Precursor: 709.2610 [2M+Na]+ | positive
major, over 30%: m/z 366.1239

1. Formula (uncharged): C18H21N3O2S
2. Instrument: Bruker timsTOF Pro 2
3. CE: 20 eV
4. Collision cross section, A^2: 267.0
